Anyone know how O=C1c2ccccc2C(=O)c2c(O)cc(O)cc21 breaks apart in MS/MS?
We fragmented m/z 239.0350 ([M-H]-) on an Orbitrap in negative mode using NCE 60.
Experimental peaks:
{"mz_values": [211.0390, 195.0441, 239.0340, 167.0493, 210.0312, 197.0235, 183.0441, 155.0494, 41.0028],
 "intensity_values": [100, 94, 23, 21, 21, 8, 5, 5, 3]}
